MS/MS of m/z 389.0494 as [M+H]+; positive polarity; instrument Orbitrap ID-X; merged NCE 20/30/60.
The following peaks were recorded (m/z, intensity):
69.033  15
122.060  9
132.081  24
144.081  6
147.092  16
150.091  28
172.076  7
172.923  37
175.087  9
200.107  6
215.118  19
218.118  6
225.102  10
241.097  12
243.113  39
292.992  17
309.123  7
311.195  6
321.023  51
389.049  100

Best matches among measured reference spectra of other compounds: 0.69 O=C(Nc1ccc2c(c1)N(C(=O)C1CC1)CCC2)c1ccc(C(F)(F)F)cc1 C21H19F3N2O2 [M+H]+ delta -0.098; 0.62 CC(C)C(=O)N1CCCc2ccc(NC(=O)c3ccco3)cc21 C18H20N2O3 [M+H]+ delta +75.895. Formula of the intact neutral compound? C18H17BrN2O3. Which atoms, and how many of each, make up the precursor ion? C18H18BrN2O3+. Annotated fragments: 321.023 C14H14BrN2O2+; 243.113 C14H15N2O2+; 215.118 C13H15N2O+; 172.923 C5H2BrO2+; 132.081 C9H10N+. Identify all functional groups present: amide, benzene ring, furan, aryl bromide. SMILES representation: O=C(Nc1ccc2c(c1)N(C(=O)C1CC1)CCC2)c1ccc(Br)o1.
